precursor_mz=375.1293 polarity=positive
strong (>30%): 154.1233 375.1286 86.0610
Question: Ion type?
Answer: [M+H]+
Question: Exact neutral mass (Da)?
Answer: 374.1209
Question: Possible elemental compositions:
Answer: C15H26ClF2O4P (-1.4 ppm), C17H21ClF2N2O3 (+3.1 ppm), C22H24Cl2O (+4.3 ppm); 118 CHNOPSFCl formulas within 10 ppm
Question: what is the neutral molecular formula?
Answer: C17H21ClF2N2O3
Question: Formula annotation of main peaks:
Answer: 154.1233 C9H16NO+, 86.0610 C4H8NO+
Question: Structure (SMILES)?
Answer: O=C(Nc1ccc(OC(F)F)c(Cl)c1)C1COCCN1CC1CCC1
Question: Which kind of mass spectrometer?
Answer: Bruker timsTOF Pro 2
Question: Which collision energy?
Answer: 20/40/60 eV combined
Question: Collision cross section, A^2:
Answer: 190.9
